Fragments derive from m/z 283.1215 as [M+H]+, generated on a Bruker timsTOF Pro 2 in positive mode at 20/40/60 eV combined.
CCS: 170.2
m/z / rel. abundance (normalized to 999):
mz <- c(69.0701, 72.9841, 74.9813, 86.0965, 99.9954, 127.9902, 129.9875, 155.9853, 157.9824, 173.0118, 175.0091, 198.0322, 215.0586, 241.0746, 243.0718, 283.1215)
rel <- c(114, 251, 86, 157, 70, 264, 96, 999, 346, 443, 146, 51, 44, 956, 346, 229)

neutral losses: C3H6 (propene) to 241.0746
formula: C14H19ClN2O2
smiles: CC(C)Oc1ncc(C(=O)NC(C)C2CC2)cc1Cl
